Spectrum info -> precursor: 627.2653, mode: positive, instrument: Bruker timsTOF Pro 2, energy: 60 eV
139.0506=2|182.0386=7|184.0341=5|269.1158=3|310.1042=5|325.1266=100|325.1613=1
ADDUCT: [2M+Na]+
FORMULA: C15H18N4O3
FRAGMENTS: 325.1266 C15H18N4NaO3+
RDBE: 9
SMILES: c1c2c(cc(O)c1OC)CCN(C(=O)c1cn(CC)nn1)C2
